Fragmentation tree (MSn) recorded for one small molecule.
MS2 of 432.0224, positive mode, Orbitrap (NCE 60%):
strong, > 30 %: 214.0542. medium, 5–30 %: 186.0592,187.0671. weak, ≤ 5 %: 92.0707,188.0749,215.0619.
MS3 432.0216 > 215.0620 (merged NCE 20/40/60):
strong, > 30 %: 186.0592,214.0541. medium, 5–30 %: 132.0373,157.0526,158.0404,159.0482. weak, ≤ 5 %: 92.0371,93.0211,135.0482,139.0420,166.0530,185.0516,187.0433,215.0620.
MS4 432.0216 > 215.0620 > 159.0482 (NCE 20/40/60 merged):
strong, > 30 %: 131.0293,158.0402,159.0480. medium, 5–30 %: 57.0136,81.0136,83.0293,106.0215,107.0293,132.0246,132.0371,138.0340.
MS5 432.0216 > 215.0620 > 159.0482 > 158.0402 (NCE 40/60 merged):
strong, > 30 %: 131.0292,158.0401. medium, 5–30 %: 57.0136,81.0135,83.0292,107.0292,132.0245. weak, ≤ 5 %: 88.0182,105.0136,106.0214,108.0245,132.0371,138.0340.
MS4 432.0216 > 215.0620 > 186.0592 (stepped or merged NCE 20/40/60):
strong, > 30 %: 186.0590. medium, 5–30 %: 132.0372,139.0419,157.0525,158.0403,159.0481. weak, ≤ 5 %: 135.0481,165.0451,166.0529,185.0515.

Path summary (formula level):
C15H16FIN3O3+ -(C3H8INO2)-> C12H8FN2O+ -(CHO)-> C11H7FN2+
1. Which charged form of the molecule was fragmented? [M+H]+
2. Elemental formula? C15H15FIN3O3
3. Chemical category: Pyridines and derivatives / Pyridinecarboxylic acids and derivatives
4. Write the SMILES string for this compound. O=C(NCC(O)CO)c1ccncc1Nc1ccc(I)cc1F
5. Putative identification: Pimasertib
